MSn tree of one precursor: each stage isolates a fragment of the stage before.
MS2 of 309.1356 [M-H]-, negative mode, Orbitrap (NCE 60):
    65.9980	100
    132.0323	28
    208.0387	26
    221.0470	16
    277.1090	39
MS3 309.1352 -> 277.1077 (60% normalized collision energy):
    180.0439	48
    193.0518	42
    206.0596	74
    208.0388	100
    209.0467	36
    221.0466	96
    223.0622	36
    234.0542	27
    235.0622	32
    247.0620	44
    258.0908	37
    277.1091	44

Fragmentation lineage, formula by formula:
C17H17N4O2- -(CH4O)-> C16H13N4O-
Formula	C17H18N4O2
Name	methyl cyano[3-(1-piperidinyl)-2-quinoxalinyl]acetate
Smiles	COC(=O)C(C#N)c1nc2ccccc2nc1N1CCCCC1
